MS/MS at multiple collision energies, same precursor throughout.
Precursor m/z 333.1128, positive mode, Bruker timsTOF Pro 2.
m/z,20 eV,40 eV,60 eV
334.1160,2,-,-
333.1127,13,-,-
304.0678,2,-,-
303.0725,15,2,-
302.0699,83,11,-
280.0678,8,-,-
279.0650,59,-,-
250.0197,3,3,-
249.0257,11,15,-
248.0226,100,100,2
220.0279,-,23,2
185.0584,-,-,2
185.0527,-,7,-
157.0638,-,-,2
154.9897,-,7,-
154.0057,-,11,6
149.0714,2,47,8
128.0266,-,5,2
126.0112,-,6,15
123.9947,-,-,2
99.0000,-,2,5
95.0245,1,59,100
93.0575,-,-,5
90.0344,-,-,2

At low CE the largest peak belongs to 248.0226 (C11H7ClN3O2+); by high CE, 95.0245 (C4H3N2O+) is largest.
{"adduct": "[M+H]+", "fragments": "302.0699 C15H13ClN3O2+; 279.0650 C12H12ClN4O2+; 248.0226 C11H7ClN3O2+; 220.0279 C10H7ClN3O+; 154.0057 C7H5ClNO+; 149.0714 C8H9N2O+; 126.0112 C6H5ClN+; 95.0245 C4H3N2O+", "formula": "C16H17ClN4O2", "smiles": "CNC(=O)c1cc(NC(=O)c2cnn(CC3CC3)c2)ccc1Cl"}
